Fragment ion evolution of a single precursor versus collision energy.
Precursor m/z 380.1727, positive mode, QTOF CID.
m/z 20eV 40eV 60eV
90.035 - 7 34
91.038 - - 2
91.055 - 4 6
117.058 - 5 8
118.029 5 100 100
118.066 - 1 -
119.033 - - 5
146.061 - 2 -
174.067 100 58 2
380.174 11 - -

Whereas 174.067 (C9H8N3O+) is the most intense fragment under gentle conditions, 118.029 (C7H4NO+) prevails under harsh ones.
- What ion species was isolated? [M+H]+
- Annotate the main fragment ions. 174.067 C9H8N3O+; 118.029 C7H4NO+; 90.035 C6H4N+
- Neutral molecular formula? C20H21N5O3
- Title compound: 4-(1-ethyl-1H-1,2,3-benzotriazole-5-carbonyl)-N,N-dimethyl-3,4-dihydro-2H-1,4-benzoxazine-2-carboxamide
- Putative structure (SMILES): c1ccc2c(c1)OC(C(=O)N(C)C)CN2C(=O)c1ccc2c(c1)nnn2CC
